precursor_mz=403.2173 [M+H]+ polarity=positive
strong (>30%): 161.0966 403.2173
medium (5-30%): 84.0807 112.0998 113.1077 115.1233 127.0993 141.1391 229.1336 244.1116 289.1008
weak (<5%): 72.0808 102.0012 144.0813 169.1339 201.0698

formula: C21H30N4O2S
groups: amide, tertiary amine, thioether, benzene ring, piperazine
smiles: CCN1CCN(C(=O)C(C)Sc2nnc(-c3ccc(C(C)(C)C)cc3)o2)CC1
instrument: Bruker timsTOF Pro 2
collision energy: 20/40/60 eV combined
ccs: 205.2
